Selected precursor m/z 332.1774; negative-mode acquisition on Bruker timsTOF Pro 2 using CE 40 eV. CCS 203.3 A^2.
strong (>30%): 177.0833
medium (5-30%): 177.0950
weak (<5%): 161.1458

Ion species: [M-H]-. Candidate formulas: C8H22F3N9O2 (-0.5 ppm), C18H24FN3O2 (-1.7 ppm), C10H26ClF2N7O (-2.6 ppm), C13H27F4N3S (-4.5 ppm), C14H28N3O4P (+8.8 ppm); 26 CHNOPSFCl formulas within 10 ppm. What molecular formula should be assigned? C18H24FN3O2. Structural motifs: urea, benzene ring, indole, aryl fluoride. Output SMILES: CC1CC(CNC(=O)NCCc2c[nH]c3ccc(F)cc23)CCO1. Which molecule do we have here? 3-[2-(5-fluoro-1H-indol-3-yl)ethyl]-1-[(2-methyloxan-4-yl)methyl]urea.
